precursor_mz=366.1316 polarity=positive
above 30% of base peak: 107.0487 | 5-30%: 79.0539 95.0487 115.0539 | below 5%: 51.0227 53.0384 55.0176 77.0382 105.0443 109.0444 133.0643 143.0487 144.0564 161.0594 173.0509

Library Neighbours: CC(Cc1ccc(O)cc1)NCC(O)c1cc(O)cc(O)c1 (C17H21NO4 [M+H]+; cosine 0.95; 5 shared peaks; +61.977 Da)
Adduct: [M+H]+
Candidate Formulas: C10H21ClN9O2P (-0.3 ppm), C19H18F3NO3 (+1.2 ppm), C15H28NO3PS2 (-1.4 ppm), C12H26F2NO5PS (+1.6 ppm), C13H20FN3O8 (+2.4 ppm); 49 CHNOPSFCl formulas within 5 ppm
Formula: C19H18F3NO3
Precursor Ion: C19H19F3NO3+
Fragments: 115.0539 C9H7+, 107.0487 C7H7O+, 95.0487 C6H7O+, 79.0539 C6H7+, 77.0382 C6H5+
Diagnostic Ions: 77.0382 = phenyl
Smiles: c1(CN(C)C(=O)C2CC2c2ccccc2OC(F)(F)F)cccc(O)c1
Instrument: Orbitrap ID-X
Collision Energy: NCE 60
